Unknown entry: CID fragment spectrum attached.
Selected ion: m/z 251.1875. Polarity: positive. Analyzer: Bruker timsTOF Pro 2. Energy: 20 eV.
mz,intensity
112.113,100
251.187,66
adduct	[M+H]+
formula	C13H22N4O
groups	amide, tertiary amine, piperidine, pyrazole
smiles	Cc1cc(NC(=O)CN2CCCCC2C)n(C)n1
name	N-(1,3-dimethyl-1H-pyrazol-5-yl)-2-(2-methylpiperidin-1-yl)acetamide
